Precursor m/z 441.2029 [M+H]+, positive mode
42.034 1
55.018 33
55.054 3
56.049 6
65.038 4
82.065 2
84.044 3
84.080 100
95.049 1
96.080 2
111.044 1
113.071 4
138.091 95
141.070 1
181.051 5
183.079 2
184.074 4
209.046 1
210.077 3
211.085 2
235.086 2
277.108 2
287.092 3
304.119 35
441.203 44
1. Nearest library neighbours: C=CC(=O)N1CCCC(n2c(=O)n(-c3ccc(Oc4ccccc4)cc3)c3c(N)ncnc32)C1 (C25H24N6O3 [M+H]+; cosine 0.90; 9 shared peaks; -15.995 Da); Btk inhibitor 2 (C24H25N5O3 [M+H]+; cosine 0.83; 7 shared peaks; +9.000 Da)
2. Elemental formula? C25H24N6O2
3. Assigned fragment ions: 304.119 C17H14N5O+, 138.091 C8H12NO+, 84.080 C5H10N+
4. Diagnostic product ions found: 84.080 = tetrahydropyridinium (piperidine type)
5. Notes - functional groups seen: amide, benzene ring, piperidine, pyrazole, pyrimidine
6. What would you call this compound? Ibrutinib
7. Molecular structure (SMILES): C=CC(=O)N1CCCC(n2nc(-c3ccc(Oc4ccccc4)cc3)c3c(N)ncnc32)C1
8. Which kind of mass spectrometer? Orbitrap ID-X, MSn scans merged into one pseudo-MS2
9. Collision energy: stepped or merged NCE 20/40/45/60
